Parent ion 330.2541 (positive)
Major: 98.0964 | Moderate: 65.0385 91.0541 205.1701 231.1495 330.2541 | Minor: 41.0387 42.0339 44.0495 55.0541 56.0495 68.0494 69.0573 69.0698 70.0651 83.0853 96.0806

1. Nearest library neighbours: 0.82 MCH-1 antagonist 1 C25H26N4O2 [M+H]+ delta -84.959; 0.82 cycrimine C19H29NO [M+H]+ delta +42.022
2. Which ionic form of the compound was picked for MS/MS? [M+H]+
3. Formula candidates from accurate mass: C20H31N3O (+0.3 ppm), C10H29F2N9O (+1.6 ppm), C17H32FN3O2 (-3.1 ppm), C15H31F4N3 (+4.3 ppm), C18H36NO2P (-4.7 ppm)
4. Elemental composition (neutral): C20H31N3O
5. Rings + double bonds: 7
6. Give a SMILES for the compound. c1ccccc1CN(CC1CCNCC1)C(=O)NC1CCCCC1
7. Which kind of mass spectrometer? Orbitrap ID-X, MSn scans merged into one pseudo-MS2
8. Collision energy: NCE 20/30/40/60 merged
